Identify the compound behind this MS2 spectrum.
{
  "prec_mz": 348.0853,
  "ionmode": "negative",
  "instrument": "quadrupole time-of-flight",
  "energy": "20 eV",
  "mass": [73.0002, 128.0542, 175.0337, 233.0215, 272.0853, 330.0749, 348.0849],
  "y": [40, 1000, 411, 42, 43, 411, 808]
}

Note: [M-H]- assumed; M = 348.0853 + 1.0073 = 349.0926 Da.
Elemental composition C16H19N3O2S2 (+2.0 ppm, RDBE 9), picked from 95 formulas within 10 ppm.
Proposed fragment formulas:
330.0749 C16H16N3OS2-, loss of water (H2O)
272.0853 C14H14N3OS-, loss of C2H4OS
175.0337 C9H7N2S-, loss of C7H11NO2S
128.0542 C6H10NS-, loss of C10H8N2O2S
73.0002 C2H3NS-, loss of C14H15N2O2S
Final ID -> CC1(C)CN(C(=O)Nc2cc(-c3ccccc3)ns2)CCS1=O | C16H19N3O2S2
